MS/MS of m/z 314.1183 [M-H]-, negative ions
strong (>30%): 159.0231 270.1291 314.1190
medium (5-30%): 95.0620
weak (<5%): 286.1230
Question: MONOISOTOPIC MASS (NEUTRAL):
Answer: 315.1253
Question: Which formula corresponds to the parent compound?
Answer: C13H21N3O4S
Question: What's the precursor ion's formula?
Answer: C13H20N3O4S-
Question: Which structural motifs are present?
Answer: carboxylic acid; sulfonamide; pyrazole
Question: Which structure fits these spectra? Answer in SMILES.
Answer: C1CCCN(S(=O)(=O)c2c(C)cnn2C)C(C(=O)O)CC1
Question: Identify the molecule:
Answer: 1-[(1,4-dimethyl-1H-pyrazol-5-yl)sulfonyl]azocane-2-carboxylic acid
Question: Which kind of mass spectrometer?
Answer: Bruker timsTOF Pro 2
Question: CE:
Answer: 20 eV
Question: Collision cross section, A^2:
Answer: 167.2
